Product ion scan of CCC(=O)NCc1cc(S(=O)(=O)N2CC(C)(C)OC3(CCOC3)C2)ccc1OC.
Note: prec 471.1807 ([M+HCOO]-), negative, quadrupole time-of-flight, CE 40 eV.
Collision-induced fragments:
DOMINANT (>30%):
193.992,224.038,234.081,256.065,364.109,393.147,411.160
INTERMEDIATE (5-30%):
192.104,310.112,337.124,366.139,425.177
